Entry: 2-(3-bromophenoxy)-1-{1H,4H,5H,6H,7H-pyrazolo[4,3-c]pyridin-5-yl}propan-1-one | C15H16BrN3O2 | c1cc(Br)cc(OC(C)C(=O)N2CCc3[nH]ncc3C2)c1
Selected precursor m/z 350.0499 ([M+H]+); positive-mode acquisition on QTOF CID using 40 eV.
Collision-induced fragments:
80.0503[7] C5H6N+, 95.0611[20] C5H7N2+, 96.0686[21] C5H8N2+, 106.0531[10] C6H6N2+, 107.0610[19] C6H7N2+, 120.0573[14] C6H6N3+, 122.0718[100] C6H8N3+, 124.0871[20] C6H10N3+, 150.1031[14] C8H12N3+, 152.0953[32], 178.0983[10] C9H12N3O+, 198.9759[12] C8H8BrO+
Ion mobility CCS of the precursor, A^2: 165.2
